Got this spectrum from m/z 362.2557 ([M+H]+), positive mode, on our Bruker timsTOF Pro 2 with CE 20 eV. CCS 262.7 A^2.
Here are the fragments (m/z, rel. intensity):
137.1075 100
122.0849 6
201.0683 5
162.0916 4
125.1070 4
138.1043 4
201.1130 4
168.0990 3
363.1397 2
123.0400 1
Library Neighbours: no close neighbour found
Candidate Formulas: C16H32FN5O3 (-1.4 ppm), C19H31N5O2 (+1.8 ppm), C19H39NOS2 (+3.1 ppm), C18H35NO6 (+5.5 ppm), C19H36FNO2S (+9.3 ppm); 14 CHNOPSFCl formulas within 10 ppm
Formula: C19H31N5O2
Fragments: 162.0916 C10H12NO+; 138.1043 C7H12N3+; 137.1075 C8H13N2+; 125.1070 C7H13N2+; 122.0849 C7H10N2+
Smiles: c1(C(C)(C)C)n[nH]cc1CNC(c1nc(C(C)C)no1)C1CCOCC1
